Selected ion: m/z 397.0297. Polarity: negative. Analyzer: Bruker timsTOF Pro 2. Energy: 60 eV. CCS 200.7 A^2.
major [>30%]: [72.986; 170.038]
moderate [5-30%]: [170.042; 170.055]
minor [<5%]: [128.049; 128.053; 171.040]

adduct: [M-H]-
candidate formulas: C21H8FN4O2P (+0.2 ppm), C16H16Cl2N4O2S (-0.3 ppm), C12H15ClF4O8 (-5.5 ppm); 254 CHNOPSFCl formulas within 10 ppm
formula: C16H16Cl2N4O2S
rdbe: 10
smiles: O=C(Nc1nnc(C2CCCO2)s1)NC1CC1c1c(Cl)cccc1Cl
